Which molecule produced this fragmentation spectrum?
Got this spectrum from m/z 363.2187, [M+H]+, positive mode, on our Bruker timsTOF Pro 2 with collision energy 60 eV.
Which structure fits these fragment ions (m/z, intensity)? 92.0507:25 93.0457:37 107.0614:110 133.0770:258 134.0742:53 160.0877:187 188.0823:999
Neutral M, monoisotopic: 362.2107. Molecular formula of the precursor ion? C22H27N4O+. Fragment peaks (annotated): 188.0823 C10H10N3O+, 160.0877 C9H10N3+. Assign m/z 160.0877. C9H10N3+. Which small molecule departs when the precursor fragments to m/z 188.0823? C12H17N. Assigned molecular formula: C22H26N4O. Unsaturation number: 12. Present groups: amide, benzene ring, pyrrolidine, pyrazole, pyrimidine. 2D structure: Cc1ccc(C2CC(C)N(C(=O)c3c(C)nn4c(C)cc(C)nc34)C2)cc1. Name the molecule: 2-methyl-4-(4-methylphenyl)-1-{2,5,7-trimethylpyrazolo[1,5-a]pyrimidine-3-carbonyl}pyrrolidine.
